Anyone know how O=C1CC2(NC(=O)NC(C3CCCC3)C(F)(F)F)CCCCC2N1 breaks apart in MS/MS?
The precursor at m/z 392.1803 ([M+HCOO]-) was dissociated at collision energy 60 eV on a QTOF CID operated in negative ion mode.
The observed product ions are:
Large: 94.0662 / 136.0768 / 146.0779 / 179.0832 | Medium: 66.0358 / 68.9958 / 69.0001 / 92.0496 / 106.0658 / 149.0728 / 164.0826 / 169.0792
